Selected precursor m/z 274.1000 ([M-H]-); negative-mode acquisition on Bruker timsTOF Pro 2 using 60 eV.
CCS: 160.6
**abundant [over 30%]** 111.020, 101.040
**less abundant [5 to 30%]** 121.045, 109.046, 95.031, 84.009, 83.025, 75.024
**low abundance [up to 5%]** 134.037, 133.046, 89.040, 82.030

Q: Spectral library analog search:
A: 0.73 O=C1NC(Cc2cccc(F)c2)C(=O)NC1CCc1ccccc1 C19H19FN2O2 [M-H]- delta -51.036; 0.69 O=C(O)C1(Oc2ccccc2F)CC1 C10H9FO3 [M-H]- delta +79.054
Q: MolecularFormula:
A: C14H14FN3O2
Q: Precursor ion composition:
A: C14H13FN3O2-
Q: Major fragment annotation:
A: 111.020 C4H3N2O2-, 101.040 C8H5-, 84.009 C3H2NO2-
Q: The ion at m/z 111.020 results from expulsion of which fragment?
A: C10H10FN
Q: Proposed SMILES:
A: N#CCCC1NC(=O)C(Cc2cccc(F)c2)NC1=O
Q: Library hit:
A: 3-{5-[(3-fluorophenyl)methyl]-3,6-dioxopiperazin-2-yl}propanenitrile
